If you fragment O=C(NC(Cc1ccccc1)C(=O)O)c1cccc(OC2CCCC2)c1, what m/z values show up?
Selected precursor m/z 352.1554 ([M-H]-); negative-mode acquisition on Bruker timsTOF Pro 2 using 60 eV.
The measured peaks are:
mz,intensity,formula
91.055,26,C7H7-
92.026,100,C6H4O-
93.034,11,C6H5O-
118.030,16,C7H4NO-
121.029,14,C7H5O2-
147.032,24,C8H5NO2-
148.040,29,C8H6NO2-
160.040,11,C9H6NO2-
